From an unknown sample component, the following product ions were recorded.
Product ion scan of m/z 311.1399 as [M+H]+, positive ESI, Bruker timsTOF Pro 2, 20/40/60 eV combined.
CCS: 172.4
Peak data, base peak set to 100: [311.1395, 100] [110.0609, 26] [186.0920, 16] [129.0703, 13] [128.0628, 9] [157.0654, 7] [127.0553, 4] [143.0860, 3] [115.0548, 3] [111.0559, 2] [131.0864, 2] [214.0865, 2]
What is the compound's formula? C18H18N2O3. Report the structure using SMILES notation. Cc1noc(C)c1CN1C(=O)CC2(CCc3ccccc32)C1=O. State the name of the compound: 1'-[(3,5-dimethyl-1,2-oxazol-4-yl)methyl]-2,3-dihydrospiro[indene-1,3'-pyrrolidine]-2',5'-dione.
